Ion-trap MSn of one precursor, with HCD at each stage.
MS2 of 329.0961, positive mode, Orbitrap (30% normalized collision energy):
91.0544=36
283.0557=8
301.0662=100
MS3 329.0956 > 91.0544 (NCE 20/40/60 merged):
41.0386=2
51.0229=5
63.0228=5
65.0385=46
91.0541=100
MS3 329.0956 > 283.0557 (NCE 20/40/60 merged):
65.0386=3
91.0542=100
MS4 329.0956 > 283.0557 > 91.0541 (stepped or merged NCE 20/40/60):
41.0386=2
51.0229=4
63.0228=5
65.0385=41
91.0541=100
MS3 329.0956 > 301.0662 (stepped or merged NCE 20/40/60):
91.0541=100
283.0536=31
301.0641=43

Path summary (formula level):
C17H17N2O3S+ -(C10H10N2O3S)-> C7H7+
C17H17N2O3S+ -(C2H6O)-> C15H11N2O2S+ -(C8H4N2O2S)-> C7H7+
C17H17N2O3S+ -(C2H4)-> C15H13N2O3S+
Which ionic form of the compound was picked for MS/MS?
[M+H]+
Give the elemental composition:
C17H16N2O3S
Annotated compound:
ethyl 3-benzyl-5-methyl-4-oxo-3,4-dihydrothieno[3,4-d]pyrimidine-7-carboxylate
Structure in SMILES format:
CCOC(=O)c1sc(C)c2c(=O)n(Cc3ccccc3)cnc12
